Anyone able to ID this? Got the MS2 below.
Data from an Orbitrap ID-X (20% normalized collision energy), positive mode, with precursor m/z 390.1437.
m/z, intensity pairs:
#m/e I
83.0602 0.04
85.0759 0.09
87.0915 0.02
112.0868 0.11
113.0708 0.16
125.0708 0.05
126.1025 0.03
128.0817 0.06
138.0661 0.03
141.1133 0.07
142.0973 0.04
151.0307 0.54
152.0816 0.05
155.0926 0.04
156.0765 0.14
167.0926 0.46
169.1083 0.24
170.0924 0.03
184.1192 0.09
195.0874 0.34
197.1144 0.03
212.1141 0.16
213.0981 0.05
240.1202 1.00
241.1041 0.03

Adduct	[M+H]+
Formula	C17H20ClN7O2
Smiles	C1CN(C(=O)NC2CCc3c(Cl)cccc32)CCN1C(=O)Cn1cnnn1
